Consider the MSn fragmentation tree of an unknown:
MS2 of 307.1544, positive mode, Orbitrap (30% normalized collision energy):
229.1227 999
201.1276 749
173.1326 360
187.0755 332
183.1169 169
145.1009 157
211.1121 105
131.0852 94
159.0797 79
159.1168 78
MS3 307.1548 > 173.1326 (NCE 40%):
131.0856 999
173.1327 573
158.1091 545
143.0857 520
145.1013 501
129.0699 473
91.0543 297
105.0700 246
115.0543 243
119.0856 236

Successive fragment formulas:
C17H23O5+ -(C4H6O5)-> C13H17+
Anyone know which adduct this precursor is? [M+H]+
Proposed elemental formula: C17H22O5
What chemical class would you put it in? Prenol lipids / Terpene lactones
Proper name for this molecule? (9a-hydroxy-3,8a-dimethyl-5-methylidene-2-oxo-4,4a,6,7,8,9-hexahydrobenzo[f][1]benzofuran-8-yl) acetate
Deduced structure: C=C1CCC(OC(C)=O)C2(C)CC3(O)OC(=O)C(C)=C3CC12
